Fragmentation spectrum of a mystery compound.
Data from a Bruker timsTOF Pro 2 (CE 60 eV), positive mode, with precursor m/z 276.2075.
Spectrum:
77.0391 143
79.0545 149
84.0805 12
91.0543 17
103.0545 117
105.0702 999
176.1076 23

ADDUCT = [M+H]+
FORMULA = C16H25N3O
GROUPS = amide; tertiary amine; benzene ring; piperazine
SMILES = Cc1ccccc1CC(=O)NCCN1CCN(C)CC1
